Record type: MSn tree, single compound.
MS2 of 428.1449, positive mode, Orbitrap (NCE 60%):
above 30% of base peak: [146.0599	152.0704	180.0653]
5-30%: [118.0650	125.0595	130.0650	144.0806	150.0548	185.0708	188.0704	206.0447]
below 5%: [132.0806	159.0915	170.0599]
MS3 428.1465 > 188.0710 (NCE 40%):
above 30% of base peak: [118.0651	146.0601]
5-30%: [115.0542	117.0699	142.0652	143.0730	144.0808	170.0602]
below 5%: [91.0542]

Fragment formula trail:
C21H22N3O7+ -(C10H12N2O5)-> C11H10NO2+
Determine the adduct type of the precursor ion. [M+H]+. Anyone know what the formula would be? C21H21N3O7. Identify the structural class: Organic acids and derivatives / Carboxylic acids and derivatives. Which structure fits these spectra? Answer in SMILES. COc1cc(NC(=O)NC(Cc2c[nH]c3ccccc23)C(=O)O)c(C(=O)O)cc1OC.
